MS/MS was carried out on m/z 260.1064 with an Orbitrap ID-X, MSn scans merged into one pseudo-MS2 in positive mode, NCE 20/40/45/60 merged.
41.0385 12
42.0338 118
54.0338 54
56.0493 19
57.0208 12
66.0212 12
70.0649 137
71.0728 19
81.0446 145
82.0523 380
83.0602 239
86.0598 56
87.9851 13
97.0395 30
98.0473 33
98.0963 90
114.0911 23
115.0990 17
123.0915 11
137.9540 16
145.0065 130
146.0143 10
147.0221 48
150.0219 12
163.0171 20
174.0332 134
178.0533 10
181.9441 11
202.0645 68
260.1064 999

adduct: [M+H]+
formula: C10H17N3O3S
fragments: 174.0332 C5H8N3O2S+, 145.0065 C4H5N2O2S+, 98.0963 C6H12N+, 83.0602 C4H7N2+, 82.0523 C4H6N2+, 81.0446 C4H5N2+, 70.0649 C4H8N+, 42.0338 C2H4N+
smiles: CC1CN(S(=O)(=O)c2cn(C)cn2)CCCO1
